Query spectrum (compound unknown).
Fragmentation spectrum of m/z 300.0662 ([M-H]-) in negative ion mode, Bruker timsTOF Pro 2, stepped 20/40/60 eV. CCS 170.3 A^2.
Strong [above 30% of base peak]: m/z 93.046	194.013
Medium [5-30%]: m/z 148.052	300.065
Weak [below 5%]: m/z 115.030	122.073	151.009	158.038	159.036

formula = C14H12ClN5O
smiles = O=C(c1cnn2cccc(Cl)c12)N1CCc2nc[nH]c2C1
name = 4-chloro-3-{3H,4H,5H,6H,7H-imidazo[4,5-c]pyridine-5-carbonyl}pyrazolo[1,5-a]pyridine
